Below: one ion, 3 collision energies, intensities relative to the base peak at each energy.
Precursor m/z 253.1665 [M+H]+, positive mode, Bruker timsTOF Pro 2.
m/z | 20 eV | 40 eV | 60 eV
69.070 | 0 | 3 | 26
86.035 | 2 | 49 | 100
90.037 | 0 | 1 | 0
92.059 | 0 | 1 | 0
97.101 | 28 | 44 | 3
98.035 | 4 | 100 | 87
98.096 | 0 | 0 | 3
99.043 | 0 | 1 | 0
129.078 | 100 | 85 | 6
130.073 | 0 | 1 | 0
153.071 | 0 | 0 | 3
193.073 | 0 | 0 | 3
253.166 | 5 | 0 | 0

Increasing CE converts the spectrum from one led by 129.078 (C4H9N4O+) to one led by 86.035 (C2H4N3O+).
- Determine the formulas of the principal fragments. 129.078 C4H9N4O+, 98.035 C3H4N3O+, 97.101 C7H13+, 86.035 C2H4N3O+, 69.070 C5H9+
- Top-ranked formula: C12H20N4O2
- Which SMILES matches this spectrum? CC1CCC(C(=O)N(C)Cc2n[nH]c(=O)[nH]2)CC1
- Compound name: N,4-dimethyl-N-[(5-oxo-4,5-dihydro-1H-1,2,4-triazol-3-yl)methyl]cyclohexane-1-carboxamide
